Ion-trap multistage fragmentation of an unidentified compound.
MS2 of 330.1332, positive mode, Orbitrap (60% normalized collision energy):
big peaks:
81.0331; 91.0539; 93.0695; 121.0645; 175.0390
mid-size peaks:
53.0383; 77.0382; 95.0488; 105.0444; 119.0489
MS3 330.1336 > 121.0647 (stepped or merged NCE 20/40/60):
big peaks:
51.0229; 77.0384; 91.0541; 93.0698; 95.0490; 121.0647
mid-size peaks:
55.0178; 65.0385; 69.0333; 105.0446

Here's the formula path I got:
C18H20NO5+ -(C10H11NO4)-> C8H9O+
Question: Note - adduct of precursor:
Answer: [M+H]+
Question: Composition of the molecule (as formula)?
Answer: C18H19NO5
Question: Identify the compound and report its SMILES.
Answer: c1cc(OC)c2oc(C(=O)NCC(C)(O)Cc3ccco3)cc2c1
